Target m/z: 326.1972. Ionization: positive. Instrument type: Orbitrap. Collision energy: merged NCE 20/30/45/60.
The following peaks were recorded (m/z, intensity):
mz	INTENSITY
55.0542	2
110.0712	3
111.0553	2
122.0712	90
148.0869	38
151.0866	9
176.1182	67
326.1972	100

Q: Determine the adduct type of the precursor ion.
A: [M+H]+
Q: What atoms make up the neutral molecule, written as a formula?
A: C18H23N5O
Q: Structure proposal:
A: Cc1ccnc(N2CCC(n3nc4c(cc3=O)CCCC4)CC2)n1
